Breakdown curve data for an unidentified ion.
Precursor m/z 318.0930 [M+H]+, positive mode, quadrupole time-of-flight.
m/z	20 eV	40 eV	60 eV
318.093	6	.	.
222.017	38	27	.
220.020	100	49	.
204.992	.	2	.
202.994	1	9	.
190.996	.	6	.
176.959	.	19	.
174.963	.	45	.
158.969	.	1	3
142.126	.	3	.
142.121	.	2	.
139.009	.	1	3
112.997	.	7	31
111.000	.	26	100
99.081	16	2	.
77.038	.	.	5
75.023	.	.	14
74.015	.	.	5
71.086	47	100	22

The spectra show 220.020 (C8H11ClNO2S+) as the strongest signal at low energy, with 111.000 (C6H4Cl+) taking its place at high energy.
- Which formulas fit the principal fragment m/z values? 220.020 C8H11ClNO2S+, 174.963 C6H4ClO2S+, 111.000 C6H4Cl+, 99.081 C6H11O+, 75.023 C6H3+, 71.086 C5H11+
- Determine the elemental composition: C14H20ClNO3S
- SMILES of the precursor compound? CCC(CC)C(=O)NCCS(=O)(=O)c1ccc(Cl)cc1
- Compound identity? N-[2-(4-chlorobenzenesulfonyl)ethyl]-2-ethylbutanamide
